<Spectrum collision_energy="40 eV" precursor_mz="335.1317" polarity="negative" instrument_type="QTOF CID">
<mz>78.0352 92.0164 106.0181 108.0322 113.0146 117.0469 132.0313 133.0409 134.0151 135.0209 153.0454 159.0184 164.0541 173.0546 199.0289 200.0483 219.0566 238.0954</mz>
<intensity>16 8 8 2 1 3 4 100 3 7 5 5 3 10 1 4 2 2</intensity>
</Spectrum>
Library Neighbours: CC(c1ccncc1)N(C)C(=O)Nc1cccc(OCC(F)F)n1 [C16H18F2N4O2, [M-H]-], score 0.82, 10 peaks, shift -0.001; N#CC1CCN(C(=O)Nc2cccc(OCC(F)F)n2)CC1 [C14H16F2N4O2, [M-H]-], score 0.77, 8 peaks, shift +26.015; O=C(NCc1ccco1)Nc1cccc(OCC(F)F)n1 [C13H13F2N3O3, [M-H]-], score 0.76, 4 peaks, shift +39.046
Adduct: [M-H]-
Candidate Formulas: C15H22F2O6 (+1.6 ppm), C16H18F2N4O2 (-2.4 ppm), C8H23ClF2N8S (-9.9 ppm); 58 CHNOPSFCl formulas within 10 ppm
Formula: C16H18F2N4O2
Precursor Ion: C16H17F2N4O2-
Fragments: 173.0546 C7H7F2N2O-, 159.0184 C8H3N2O2-, 135.0209 C6H3N2O2-, 133.0409 C7H5N2O-, 78.0352 C5H4N-
Groups: urea; pyridine
Smiles: CC(c1cccnc1)N(C)C(=O)Nc1cccc(OCC(F)F)n1
Name: 3-[6-(2,2-difluoroethoxy)pyridin-2-yl]-1-methyl-1-[1-(pyridin-3-yl)ethyl]urea
